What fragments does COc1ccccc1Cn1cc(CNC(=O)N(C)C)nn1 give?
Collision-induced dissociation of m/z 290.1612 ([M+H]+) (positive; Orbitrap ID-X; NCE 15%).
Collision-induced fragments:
46.065 16
121.064 100
245.103 66
290.162 21
